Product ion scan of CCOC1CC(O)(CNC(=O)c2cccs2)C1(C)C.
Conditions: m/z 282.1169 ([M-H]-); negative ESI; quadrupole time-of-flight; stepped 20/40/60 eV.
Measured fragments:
> 30 %: 82.996 / 152.072 / 198.114 / 236.076 / 282.118 | 5–30 %: 124.076 / 167.005 | ≤ 5 %: 108.081 / 137.049
